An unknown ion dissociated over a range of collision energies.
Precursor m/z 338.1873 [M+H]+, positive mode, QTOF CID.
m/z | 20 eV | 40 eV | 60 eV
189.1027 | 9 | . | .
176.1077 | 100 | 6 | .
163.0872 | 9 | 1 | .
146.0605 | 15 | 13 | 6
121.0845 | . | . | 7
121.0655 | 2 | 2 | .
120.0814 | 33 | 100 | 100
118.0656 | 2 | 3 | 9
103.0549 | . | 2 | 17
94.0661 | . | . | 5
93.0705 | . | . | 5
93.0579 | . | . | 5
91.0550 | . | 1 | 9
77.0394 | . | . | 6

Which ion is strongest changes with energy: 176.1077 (C11H14NO+) at the low end, 120.0814 (C8H10N+) at the high end.
1. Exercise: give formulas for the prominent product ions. 176.1077 C11H14NO+; 146.0605 C9H8NO+; 120.0814 C8H10N+; 103.0549 C8H7+
2. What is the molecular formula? C20H23N3O2
3. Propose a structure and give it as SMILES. CCC(=O)Nc1ccc(C(C)NC(=O)N2Cc3ccccc3C2)cc1
